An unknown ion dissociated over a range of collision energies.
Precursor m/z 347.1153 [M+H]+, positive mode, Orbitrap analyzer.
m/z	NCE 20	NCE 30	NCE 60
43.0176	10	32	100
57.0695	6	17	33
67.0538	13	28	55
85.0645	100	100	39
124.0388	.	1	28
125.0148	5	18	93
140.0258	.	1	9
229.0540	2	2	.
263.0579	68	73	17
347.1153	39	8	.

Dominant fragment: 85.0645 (C5H9O+) at low energy, 43.0176 (C2H3O+) at high energy.
FORMULA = C18H19ClN2O3
SMILES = O=C(NCc1ccc(Cl)cc1)c1ccc(OCC2CCCO2)nc1
